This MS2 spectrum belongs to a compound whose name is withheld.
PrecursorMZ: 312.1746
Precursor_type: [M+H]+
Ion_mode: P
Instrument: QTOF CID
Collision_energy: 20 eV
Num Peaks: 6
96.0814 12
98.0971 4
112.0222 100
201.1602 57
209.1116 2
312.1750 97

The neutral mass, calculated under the [M+H]+ assumption, is 312.1746 - 1.0073 = 311.1673 Da.
10 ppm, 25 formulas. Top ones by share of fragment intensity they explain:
C15H25N3O2S +1.8 ppm, 100%
C12H23F2N3O4 +5.3 ppm, 100%
C8H22FN9OS +6.8 ppm, 100%
Tied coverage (C15H25N3O2S / C12H23F2N3O4). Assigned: C15H25N3O2S | +1.8 ppm | RDBE 5
Observed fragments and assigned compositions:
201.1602 C10H21N2O2+, loss of C5H5NS
112.0222 C5H6NS+, loss of C10H20N2O2
98.0971 C6H12N+, loss of C9H14N2O2S
96.0814 C6H10N+, loss of C9H16N2O2S
Fragmentation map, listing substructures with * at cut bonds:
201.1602 *N1CCC(NC(=O)COCC)C(C)C1
112.0222 *Cc1cnc(C)s1
98.0971 *C1CCN(*)CC1C
96.0814 *C1CCN(*)CC1C
Assigned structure C1CN(Cc2cnc(C)s2)CC(C)C1NC(=O)COCC; molecular formula C15H25N3O2S.
